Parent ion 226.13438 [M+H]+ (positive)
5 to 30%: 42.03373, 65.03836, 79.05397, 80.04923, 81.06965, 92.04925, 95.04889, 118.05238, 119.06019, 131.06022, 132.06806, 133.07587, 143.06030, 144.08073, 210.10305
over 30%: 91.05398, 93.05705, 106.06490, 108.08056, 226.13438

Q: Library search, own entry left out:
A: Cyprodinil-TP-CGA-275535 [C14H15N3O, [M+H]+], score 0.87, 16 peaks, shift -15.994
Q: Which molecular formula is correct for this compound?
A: C14H15N3
Q: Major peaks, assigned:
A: 119.06019 C7H7N2+; 118.05238 C7H6N2+; 93.05705 C6H7N+; 92.04925 C6H6N+; 79.05397 C6H7+
Q: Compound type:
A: Benzene and substituted derivatives / Aniline and substituted anilines
Q: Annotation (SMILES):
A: C1CC1c1cc(C)nc(Nc2ccccc2)n1
Q: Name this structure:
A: Cyprodinil
Q: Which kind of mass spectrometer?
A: Orbitrap ID-X
Q: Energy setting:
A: NCE 60
